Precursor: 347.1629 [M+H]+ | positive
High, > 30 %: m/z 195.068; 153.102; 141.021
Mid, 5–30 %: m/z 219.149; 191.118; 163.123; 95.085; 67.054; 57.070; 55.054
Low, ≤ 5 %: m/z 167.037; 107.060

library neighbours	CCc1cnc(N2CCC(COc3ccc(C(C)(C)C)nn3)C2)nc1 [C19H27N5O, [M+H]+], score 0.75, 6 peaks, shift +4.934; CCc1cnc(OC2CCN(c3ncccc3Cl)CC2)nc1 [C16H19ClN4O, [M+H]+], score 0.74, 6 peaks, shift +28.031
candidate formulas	C10H27ClN6O3S (+0.7 ppm), C18H23ClN4O (-1.2 ppm), C11H22F4N6S (-1.9 ppm), C21H21F3O (+3.4 ppm); 32 CHNOPSFCl formulas within 5 ppm
formula	C18H23ClN4O
precursor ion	C18H24ClN4O+
diagnostic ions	57.070 = butyl cation
smiles	CC(C)(C)c1ccc(=O)n(C2CCN(c3ccncc3Cl)CC2)n1
instrument	Orbitrap ID-X
collision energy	NCE 60
